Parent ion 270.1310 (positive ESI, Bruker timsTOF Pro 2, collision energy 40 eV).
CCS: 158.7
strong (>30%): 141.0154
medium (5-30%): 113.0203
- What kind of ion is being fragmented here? [M+H]+
- Candidate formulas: C14H17F2NO2 (+3.7 ppm), C14H20FNOS (-4.6 ppm), C8H19N3O7 (+5.3 ppm); 18 CHNOPSFCl formulas within 10 ppm
- So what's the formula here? C14H17F2NO2
- Can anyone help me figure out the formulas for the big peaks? 141.0154 C7H3F2O+; 113.0203 C6H3F2+
- Number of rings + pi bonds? 6
- Tentative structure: CC(C)OC1CC(NC(=O)c2cccc(F)c2F)C1
